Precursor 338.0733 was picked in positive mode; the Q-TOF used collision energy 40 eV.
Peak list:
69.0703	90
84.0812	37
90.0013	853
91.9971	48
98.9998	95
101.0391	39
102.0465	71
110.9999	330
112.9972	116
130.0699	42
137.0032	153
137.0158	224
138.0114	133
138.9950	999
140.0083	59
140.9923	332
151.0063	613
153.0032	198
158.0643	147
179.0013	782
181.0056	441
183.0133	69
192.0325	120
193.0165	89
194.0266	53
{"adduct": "[M+H]+", "neutral_mass": "337.0652", "fragments": "179.0013 C8H4ClN2O+; 151.0063 C7H4ClN2+; 90.0013 C2H4NOS+", "formula": "C15H16ClN3O2S", "rdbe": "9", "smiles": "O=C(CSc1nnc(-c2ccccc2Cl)o1)NC1CCCC1"}
